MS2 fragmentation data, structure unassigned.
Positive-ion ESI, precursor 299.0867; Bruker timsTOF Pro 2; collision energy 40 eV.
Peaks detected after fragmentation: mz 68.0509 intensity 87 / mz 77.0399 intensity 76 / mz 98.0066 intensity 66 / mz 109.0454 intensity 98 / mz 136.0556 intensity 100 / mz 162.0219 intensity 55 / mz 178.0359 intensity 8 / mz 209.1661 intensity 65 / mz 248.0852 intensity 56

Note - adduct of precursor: [M+H-CH3OH]+. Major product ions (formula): 136.0556 C8H7FN+, 109.0454 C7H6F+, 68.0509 C4H6N+. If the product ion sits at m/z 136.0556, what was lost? C5H9NO3S. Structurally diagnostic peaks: 109.0454 = fluorobenzyl. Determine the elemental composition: C14H19FN2O4S. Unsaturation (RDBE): 6. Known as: N-{[4-fluoro-3-(methoxymethyl)phenyl]methyl}-1,1-dioxo-1lambda6-thiomorpholine-4-carboxamide. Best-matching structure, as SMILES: COCc1cc(CNC(=O)N2CCS(=O)(=O)CC2)ccc1F.
